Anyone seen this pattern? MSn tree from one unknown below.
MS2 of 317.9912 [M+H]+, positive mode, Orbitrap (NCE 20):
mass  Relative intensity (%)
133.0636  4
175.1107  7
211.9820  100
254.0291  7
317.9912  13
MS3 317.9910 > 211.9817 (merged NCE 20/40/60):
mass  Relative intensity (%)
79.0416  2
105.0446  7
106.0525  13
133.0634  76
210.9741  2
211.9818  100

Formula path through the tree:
C10H13BrN3O2S+ -(C3H6O2S)-> C7H7BrN3+
{"formula": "C10H12BrN3O2S", "smiles": "CC(C)S(=O)(=O)n1c(N)nc2ccc(Br)cc21"}
